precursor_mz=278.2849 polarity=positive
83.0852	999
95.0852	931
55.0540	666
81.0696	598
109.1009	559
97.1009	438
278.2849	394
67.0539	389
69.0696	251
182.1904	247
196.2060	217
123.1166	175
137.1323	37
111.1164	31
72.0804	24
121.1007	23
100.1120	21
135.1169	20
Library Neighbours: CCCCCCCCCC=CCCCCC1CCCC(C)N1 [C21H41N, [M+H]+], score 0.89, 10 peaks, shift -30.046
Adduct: [M+H]+
Candidate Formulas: C19H35N (+2.4 ppm)
Formula: C19H35N
Fragments: 109.1009 C8H13+; 97.1009 C7H13+; 95.0852 C7H11+; 83.0852 C6H11+; 81.0696 C6H9+; 69.0696 C5H9+; 67.0539 C5H7+; 55.0540 C4H7+
Rdbe: 3
Groups: secondary amine; piperidine
Name: Perhexiline
Smiles: C1CCC(C(CC2CCCCN2)C2CCCCC2)CC1
Instrument: Orbitrap ID-X
Collision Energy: 45% (normalized)
